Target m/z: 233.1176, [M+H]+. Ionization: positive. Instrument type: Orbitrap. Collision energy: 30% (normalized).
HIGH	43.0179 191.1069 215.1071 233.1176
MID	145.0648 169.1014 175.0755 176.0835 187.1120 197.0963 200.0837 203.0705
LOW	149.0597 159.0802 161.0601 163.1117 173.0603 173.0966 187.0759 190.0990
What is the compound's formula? C14H16O3
Groups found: ketone, methoxy, benzene ring
Identity: Encecalin
Elucidated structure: COc1cc2c(cc1C(C)=O)C=CC(C)(C)O2
